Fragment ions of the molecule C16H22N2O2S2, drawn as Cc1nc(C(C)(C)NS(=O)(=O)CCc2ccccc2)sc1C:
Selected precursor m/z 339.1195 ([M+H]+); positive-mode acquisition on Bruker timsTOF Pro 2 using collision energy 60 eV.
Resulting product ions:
156.066 | 7; 154.069 | 100 <C8H12NS+>
126.038 | 7; 114.037 | 20 <C5H8NS+>
87.026 | 44; 86.018 | 3
85.011 | 6
CCS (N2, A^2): 174.0
